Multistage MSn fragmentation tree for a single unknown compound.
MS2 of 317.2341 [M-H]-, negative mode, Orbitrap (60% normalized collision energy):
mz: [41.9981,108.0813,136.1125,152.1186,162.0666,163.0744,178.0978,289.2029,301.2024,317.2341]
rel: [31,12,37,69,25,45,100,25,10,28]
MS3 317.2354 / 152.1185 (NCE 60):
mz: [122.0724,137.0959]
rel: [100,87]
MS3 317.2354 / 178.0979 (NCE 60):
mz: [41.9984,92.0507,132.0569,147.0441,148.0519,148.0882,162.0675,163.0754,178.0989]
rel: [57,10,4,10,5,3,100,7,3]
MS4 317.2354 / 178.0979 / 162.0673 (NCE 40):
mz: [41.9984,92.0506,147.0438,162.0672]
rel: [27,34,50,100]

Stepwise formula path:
C18H29N4O-, minus C10H15NO gives C8H14N3-
C18H29N4O-, minus C9H17N gives C9H12N3O-, minus CH4 gives C8H8N3O-
- Give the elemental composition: C18H30N4O
- Translate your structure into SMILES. CC1CCN(C(=O)Nc2cc(C(C)(C)C)nn2C)CC12CCC2
